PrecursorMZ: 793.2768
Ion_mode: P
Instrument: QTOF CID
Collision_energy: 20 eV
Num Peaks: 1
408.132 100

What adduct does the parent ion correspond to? [2M+Na]+
Provide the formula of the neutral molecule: C23H19N3O3
Fragment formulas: 408.132 C23H19N3NaO3+
